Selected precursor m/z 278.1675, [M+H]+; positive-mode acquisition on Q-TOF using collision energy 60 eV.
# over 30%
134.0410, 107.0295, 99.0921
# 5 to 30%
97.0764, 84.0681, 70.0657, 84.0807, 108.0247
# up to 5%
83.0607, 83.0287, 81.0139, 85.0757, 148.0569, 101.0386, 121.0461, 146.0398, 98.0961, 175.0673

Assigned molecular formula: C15H20FN3O
Predicted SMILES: CC(O)CN1CCN(Cc2ccc(F)cc2C#N)CC1
Annotated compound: 5-fluoro-2-{[4-(2-hydroxypropyl)piperazin-1-yl]methyl}benzonitrile
